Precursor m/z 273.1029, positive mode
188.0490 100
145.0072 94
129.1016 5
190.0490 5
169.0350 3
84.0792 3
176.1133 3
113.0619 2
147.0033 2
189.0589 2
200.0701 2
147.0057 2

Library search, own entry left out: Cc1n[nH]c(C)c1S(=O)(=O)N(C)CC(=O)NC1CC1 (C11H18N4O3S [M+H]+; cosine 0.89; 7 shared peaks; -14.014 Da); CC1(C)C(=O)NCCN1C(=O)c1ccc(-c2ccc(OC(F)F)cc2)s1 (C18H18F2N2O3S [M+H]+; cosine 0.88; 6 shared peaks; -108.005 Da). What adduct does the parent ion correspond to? [M+H]+. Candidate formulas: C12H17ClF4 (+0.5 ppm), C10H13F5N2O (+3.0 ppm), C10H16N4O3S (+4.8 ppm); 31 CHNOPSFCl formulas within 10 ppm. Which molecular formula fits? C10H16N4O3S. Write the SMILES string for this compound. Cc1[nH]ncc1S(=O)(=O)N(C)CC(=O)NC1CC1. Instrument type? Bruker timsTOF Pro 2. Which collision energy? 20 eV. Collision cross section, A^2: 159.8.
